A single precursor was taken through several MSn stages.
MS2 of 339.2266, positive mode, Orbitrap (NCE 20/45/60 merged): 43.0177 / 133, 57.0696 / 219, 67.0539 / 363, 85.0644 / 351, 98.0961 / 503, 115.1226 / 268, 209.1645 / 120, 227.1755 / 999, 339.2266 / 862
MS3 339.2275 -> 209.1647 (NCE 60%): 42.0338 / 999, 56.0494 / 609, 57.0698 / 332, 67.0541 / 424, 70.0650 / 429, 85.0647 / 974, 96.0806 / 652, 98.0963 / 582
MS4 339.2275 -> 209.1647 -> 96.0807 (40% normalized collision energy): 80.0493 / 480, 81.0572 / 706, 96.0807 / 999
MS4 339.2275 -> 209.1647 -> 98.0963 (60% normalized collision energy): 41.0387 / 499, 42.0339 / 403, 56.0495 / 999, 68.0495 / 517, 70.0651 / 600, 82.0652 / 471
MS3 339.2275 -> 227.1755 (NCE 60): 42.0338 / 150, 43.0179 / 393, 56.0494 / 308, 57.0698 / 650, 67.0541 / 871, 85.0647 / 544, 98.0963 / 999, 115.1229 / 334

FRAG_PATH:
C18H31N2O4+ -(C6H10O3)-> C12H21N2O+ -(C6H11NO)-> C6H10N+
C18H31N2O4+ -(C6H10O3)-> C12H21N2O+ -(C6H9NO)-> C6H12N+
C18H31N2O4+ -(C6H8O2)-> C12H23N2O2+
ADDUCT: [M+H]+
FORMULA: C18H30N2O4
SMILES: CC1(CNC(=O)C2CCCOC2)CCN(C(=O)C2CCCOC2)C1
